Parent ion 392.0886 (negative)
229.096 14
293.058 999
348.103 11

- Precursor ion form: [M+HCOO]-
- Formula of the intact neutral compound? C14H16F3N3O2S
- Assigned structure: CC(C1CC1)N(CCC#N)S(=O)(=O)c1ccc(C(F)(F)F)nc1
- Instrument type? Bruker timsTOF Pro 2
- Energy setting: 20 eV
- Collision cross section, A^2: 179.4
